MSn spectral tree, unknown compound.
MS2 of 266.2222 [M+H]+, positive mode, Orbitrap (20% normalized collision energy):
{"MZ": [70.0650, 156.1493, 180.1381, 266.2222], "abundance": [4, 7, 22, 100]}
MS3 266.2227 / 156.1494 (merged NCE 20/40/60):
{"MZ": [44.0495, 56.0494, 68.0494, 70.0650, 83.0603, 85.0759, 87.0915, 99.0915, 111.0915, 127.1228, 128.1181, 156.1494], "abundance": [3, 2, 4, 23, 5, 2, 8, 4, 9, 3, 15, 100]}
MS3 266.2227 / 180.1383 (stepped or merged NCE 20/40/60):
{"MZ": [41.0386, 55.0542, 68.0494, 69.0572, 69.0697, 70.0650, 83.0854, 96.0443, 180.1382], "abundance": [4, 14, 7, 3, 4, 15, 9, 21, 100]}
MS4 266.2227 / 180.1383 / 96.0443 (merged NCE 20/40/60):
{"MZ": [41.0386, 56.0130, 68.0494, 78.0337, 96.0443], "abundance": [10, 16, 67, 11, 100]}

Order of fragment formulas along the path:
C15H28N3O+, minus C7H10O gives C8H18N3+
C15H28N3O+, minus C4H10N2 gives C11H18NO+, minus C6H12 gives C5H6NO+
- Formula: C15H27N3O
- Connectivity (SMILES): O=C(CC1CCCC1)N1CCC(N2CCNCC2)C1
